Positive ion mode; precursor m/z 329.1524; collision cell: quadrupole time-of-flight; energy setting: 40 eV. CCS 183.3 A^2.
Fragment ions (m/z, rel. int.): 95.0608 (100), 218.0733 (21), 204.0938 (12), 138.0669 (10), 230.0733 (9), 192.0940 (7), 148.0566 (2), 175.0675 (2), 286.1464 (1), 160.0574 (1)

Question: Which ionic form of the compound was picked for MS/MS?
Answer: [M+H]+
Question: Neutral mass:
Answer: 328.1448
Question: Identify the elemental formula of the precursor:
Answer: C16H18FN6O+
Question: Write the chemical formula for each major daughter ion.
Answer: 230.0733 C12H9FN3O+, 218.0733 C11H9FN3O+, 192.0940 C10H11FN3+, 138.0669 C6H8N3O+, 95.0608 C5H7N2+
Question: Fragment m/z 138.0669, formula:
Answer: C6H8N3O+
Question: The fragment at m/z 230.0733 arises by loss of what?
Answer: C4H9N3
Question: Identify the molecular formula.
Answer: C16H17FN6O
Question: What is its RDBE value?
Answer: 11
Question: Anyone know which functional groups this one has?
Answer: urea; benzene ring; pyrazole; aryl fluoride
Question: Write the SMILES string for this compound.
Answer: c1(NC(=O)NCc2ccnn2C)cc(C)n(-c2cccc(F)c2)n1
Question: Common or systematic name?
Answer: 3-[1-(3-fluorophenyl)-5-methyl-1H-pyrazol-3-yl]-1-[(1-methyl-1H-pyrazol-5-yl)methyl]urea
